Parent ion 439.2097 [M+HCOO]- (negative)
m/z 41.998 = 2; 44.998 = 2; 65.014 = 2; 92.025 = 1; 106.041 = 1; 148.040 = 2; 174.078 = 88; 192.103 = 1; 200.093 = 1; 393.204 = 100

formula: C21H26N6O2
diagnostic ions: 41.998 = cyanate
groups: amide, benzene ring, imidazole, pyrimidine
smiles: CCCCOc1ccc(C(=O)NCCNc2cc(-n3ccnc3C)ncn2)cc1
instrument: Orbitrap ID-X, MSn scans merged into one pseudo-MS2
collision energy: merged NCE 15/20/40/60
